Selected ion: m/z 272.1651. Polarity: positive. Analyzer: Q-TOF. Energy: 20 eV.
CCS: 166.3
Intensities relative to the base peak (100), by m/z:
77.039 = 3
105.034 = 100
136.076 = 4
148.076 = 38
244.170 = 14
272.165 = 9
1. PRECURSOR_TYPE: [M+H-NH3]+
2. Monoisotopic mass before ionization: 288.1838
3. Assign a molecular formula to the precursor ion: C17H22NO2+
4. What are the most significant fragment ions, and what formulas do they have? 244.170 C16H22NO+, 148.076 C9H10NO+, 136.076 C8H10NO+, 105.034 C7H5O+, 77.039 C6H5+
5. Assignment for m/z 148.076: C9H10NO+
6. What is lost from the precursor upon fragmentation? CO (carbon monoxide) to 244.170
7. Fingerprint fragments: 105.034 = benzoyl, 77.039 = phenyl
8. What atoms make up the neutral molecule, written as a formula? C17H24N2O2
9. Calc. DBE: 7
10. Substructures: amide; benzene ring
11. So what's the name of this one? 2-[N-(2-cyclohexylethyl)-1-phenylformamido]acetamide
12. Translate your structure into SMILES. O=C(c1ccccc1)N(CCC1CCCCC1)CC(N)=O
